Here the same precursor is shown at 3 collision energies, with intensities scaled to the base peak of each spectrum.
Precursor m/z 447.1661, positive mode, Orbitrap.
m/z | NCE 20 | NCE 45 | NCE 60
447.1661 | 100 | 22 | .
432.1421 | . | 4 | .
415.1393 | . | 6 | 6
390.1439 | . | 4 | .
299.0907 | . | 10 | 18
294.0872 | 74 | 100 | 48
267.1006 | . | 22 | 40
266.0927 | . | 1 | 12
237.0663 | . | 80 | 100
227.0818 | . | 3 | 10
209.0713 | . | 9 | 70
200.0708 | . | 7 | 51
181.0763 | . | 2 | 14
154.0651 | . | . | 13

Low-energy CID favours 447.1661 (C24H23N4O5+), whereas high-energy CID favours 237.0663 (C14H9N2O2+).
{"adduct": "[M+H]+", "fragments": "294.0872 C16H12N3O3+; 266.0927 C15H12N3O2+; 237.0663 C14H9N2O2+", "formula": "C24H22N4O5", "smiles": "COc1ccc(NC(=O)c2cnc3c(c2)c(=O)n(C)c(=O)n3-c2ccc(C)cc2)c(OC)c1"}
